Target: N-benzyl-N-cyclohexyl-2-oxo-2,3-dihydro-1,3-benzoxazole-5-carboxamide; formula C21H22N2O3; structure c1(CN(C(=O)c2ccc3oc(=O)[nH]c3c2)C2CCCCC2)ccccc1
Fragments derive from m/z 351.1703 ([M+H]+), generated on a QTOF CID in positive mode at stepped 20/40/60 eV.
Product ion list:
mz,intensity,formula
91.0546,100,C7H7+
161.0352,4,C8H5N2O2+
162.0197,18,C8H4NO3+
269.0930,70,C15H13N2O3+
351.1708,74,C21H23N2O3+
